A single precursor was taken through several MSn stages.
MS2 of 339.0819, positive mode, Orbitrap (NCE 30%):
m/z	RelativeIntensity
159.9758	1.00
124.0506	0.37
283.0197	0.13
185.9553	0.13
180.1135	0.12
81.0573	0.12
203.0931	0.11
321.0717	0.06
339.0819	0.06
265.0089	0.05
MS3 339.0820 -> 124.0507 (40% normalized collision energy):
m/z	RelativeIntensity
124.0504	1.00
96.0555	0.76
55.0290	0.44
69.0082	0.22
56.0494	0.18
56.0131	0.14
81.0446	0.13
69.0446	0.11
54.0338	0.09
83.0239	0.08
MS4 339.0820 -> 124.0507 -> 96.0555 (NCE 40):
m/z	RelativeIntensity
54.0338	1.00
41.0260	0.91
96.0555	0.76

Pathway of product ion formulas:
C14H20BrN4O+ -(C9H14BrN)-> C5H6N3O+ -(CO)-> C4H6N3+
adduct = [M+H]+
formula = C14H19BrN4O
smiles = Cc1cc(NC(=O)c2cc(Br)cn2C)nn1C(C)CC
